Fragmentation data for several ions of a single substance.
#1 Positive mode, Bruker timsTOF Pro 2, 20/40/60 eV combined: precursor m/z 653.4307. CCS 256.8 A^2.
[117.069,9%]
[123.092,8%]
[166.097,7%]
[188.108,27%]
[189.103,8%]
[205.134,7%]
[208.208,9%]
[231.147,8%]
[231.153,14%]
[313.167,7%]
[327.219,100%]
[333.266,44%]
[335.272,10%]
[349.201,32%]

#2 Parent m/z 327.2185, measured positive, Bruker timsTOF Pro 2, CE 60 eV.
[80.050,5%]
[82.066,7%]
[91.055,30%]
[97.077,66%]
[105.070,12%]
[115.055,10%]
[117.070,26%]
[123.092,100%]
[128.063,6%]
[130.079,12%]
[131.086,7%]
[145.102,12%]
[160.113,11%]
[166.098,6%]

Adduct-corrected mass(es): 326.2117 from 653.4307 as [2M+H]+, 326.2112 from 327.2185 as [M+H]+.
Formula: C19H26N4O
Fragments: from the [2M+H]+ precursor, 327.219 C19H27N4O+, 189.103 C11H13N2O+, 188.108 C12H14NO+, 123.092 C7H11N2+, 117.069 C9H9+
Name: N-[1-(1,5-dimethyl-1H-pyrazol-4-yl)ethyl]-2-methyl-3-phenylpyrrolidine-1-carboxamide
Smiles: Cc1c(C(C)NC(=O)N2CCC(c3ccccc3)C2C)cnn1C
